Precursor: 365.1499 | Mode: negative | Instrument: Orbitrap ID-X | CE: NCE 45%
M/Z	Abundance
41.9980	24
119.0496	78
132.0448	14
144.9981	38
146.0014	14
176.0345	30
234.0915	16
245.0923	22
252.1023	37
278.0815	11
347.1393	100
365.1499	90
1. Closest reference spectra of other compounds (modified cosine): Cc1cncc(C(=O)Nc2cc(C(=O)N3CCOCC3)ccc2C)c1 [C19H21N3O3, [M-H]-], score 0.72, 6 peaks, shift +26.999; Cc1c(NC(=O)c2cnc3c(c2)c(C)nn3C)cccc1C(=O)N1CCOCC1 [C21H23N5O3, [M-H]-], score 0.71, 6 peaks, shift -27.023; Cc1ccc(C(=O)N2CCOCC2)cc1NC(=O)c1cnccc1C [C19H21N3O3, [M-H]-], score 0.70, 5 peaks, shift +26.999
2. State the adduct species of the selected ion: [M-H]-
3. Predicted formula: C21H22N2O4
4. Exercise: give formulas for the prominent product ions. 347.1393 C21H19N2O3-, 252.1023 C16H14NO2-, 119.0496 C8H7O-
5. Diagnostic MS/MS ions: 41.9980 = cyanate
6. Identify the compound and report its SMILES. Cc1c(NC(=O)c2ccc3c(c2)CCO3)cccc1C(=O)N1CCOCC1
